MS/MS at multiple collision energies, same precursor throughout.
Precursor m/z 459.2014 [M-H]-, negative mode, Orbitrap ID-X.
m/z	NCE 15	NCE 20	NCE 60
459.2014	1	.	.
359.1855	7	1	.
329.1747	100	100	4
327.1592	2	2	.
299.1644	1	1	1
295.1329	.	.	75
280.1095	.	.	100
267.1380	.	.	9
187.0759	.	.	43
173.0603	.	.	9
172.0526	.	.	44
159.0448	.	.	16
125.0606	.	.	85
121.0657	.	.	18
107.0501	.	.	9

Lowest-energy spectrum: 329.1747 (C20H25O4-) on top. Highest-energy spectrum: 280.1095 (C18H16O3-) on top.
FRAGMENTS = 329.1747 C20H25O4-, 295.1329 C19H19O3-, 280.1095 C18H16O3-, 187.0759 C12H11O2-, 172.0526 C11H8O2-, 159.0448 C10H7O2-, 125.0606 C7H9O2-, 121.0657 C8H9O-
FORMULA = C25H32O8
SMILES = C(CC(=O)OCC(=O)C1(O)CCC2C3CCC4=CC(=O)C=CC4(C)C3C(O)CC21C)C(=O)O
NAME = Prednisolone hemisuccinate
